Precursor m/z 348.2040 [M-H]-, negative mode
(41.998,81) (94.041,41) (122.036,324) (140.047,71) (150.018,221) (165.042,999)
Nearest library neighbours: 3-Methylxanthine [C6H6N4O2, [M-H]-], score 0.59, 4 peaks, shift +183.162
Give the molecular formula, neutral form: C17H27N5O3
Can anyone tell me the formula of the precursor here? C17H26N5O3-
Annotate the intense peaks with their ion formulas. 165.042 C6H5N4O2-; 150.018 C5H2N4O2-; 41.998 CNO-
Do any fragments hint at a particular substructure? 41.998 = cyanate
Annotated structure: CC(C)CN(CC(C)C)C(=O)CCn1c(=O)c2[nH]cnc2n(C)c1=O
Instrument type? Orbitrap ID-X
CE: NCE 60
